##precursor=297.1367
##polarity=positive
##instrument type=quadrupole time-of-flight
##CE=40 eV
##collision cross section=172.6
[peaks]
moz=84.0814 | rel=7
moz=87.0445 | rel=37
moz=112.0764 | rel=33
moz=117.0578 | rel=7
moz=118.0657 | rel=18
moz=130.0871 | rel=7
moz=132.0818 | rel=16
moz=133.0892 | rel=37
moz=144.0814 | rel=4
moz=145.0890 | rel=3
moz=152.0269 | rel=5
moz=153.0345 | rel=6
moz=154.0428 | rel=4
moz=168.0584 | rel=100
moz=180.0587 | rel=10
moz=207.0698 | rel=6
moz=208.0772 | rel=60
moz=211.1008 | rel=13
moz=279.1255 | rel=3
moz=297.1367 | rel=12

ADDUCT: [M+H]+
FORMULA: C15H21ClN2O2
SMILES: Cc1ccc(Cl)cc1N1CCN(CCCC(=O)O)CC1
NAME: 4-[4-(5-chloro-2-methylphenyl)piperazin-1-yl]butanoic acid
